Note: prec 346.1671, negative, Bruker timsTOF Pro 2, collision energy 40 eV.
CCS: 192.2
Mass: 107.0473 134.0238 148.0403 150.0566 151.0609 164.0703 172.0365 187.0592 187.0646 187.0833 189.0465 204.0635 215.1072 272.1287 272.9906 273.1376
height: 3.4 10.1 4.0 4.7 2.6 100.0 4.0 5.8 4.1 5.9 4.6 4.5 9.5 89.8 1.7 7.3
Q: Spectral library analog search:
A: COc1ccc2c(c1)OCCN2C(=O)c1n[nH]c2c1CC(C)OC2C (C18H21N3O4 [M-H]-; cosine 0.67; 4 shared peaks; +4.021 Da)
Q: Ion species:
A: [M-H]-
Q: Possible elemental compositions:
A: C12H22F5N5O (-0.2 ppm), C19H25NO5 (+3.2 ppm), C17H27F2NO2S (+3.8 ppm); 36 CHNOPSFCl formulas within 10 ppm
Q: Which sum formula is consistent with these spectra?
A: C19H25NO5
Q: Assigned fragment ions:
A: 273.1376 C16H19NO3-; 272.1287 C16H18NO3-; 187.0646 C11H9NO2-; 164.0703 C9H10NO2-; 150.0566 C8H8NO2-; 148.0403 C8H6NO2-; 134.0238 C7H4NO2-
Q: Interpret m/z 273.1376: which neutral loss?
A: C3H5O2
Q: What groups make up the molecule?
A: carboxylic acid, amide, methoxy, benzene ring
Q: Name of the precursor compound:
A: 2-{[(2,4-dimethoxyphenyl)methyl](methyl)carbamoyl}spiro[3.3]heptane-2-carboxylic acid
Q: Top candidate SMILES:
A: COc1ccc(CN(C)C(=O)C2(C(=O)O)CC3(CCC3)C2)c(OC)c1
